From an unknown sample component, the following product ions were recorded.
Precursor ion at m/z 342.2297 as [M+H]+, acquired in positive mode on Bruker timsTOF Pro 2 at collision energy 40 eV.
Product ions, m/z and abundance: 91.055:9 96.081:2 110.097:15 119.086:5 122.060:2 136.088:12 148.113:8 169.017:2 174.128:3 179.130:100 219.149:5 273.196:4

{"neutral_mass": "341.2216", "precursor_ion": "C19H28N5O+", "fragments": "273.196 C17H25N2O+, 219.149 C13H19N2O+, 179.130 C9H15N4+, 148.113 C10H14N+, 136.088 C7H10N3+, 119.086 C9H11+, 110.097 C7H12N+, 91.055 C7H7+", "diagnostic_ions": "91.055 = benzyl/tropylium", "formula": "C19H27N5O", "rdbe": "9", "groups": "amide; tertiary amine; benzene ring; piperidine", "smiles": "Cc1ccccc1CCNC(=O)CN1CCCC(Cn2cncn2)C1"}
